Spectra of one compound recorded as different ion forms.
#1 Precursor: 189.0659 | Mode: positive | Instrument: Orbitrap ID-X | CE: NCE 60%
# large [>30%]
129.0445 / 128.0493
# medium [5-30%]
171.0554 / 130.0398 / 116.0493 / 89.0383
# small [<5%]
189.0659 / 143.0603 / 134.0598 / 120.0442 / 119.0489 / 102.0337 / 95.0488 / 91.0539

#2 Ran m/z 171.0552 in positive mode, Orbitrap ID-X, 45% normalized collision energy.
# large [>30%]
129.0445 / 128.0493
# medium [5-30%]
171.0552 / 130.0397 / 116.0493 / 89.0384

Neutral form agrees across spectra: 188.0586 from 189.0659 as [M+H]+; 188.0585 from 171.0552 as [M+H-H2O]+.
Elemental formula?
C10H8N2O2
Peak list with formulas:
from the [M+H-H2O]+ precursor, 128.0493 C9H6N+
Structure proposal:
Nc1c(C(=O)O)cnc2ccccc12
